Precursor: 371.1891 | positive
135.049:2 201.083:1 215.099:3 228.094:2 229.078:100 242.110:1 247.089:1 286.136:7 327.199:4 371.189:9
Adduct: [M+H]+
Formula: C20H23FN4O2
Groups: amide, lactam, benzene ring, pyrazole, aryl fluoride
Smiles: CCN1CCCN(C(=O)c2nn(-c3ccccc3F)c3c2CCC3)CC1=O
Instrument: Bruker timsTOF Pro 2
Collision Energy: 40 eV
Ccs: 186.1
